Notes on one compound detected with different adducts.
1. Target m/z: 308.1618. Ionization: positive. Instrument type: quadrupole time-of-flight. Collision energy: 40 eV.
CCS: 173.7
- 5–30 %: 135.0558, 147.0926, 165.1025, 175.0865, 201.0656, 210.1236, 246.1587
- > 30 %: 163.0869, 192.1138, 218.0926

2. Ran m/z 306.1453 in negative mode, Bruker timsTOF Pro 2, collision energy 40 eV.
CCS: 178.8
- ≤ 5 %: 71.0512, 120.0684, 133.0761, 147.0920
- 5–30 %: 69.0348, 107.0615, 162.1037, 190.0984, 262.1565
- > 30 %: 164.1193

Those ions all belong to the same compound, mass 307.1545 from 308.1618 as [M+H]+, 307.1526 from 306.1453 as [M-H]-.
1. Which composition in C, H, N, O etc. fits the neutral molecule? C15H21N3O4
2. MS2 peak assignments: from the [M+H]+ precursor, 218.0926 C11H12N3O2+; 192.1138 C10H14N3O+; 175.0865 C10H11N2O+; 165.1025 C9H13N2O+; 163.0869 C9H11N2O+
3. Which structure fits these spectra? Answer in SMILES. Cc1nc(C2CCCN(C(=O)OCC3CC3)C2)[nH]c1C(=O)O
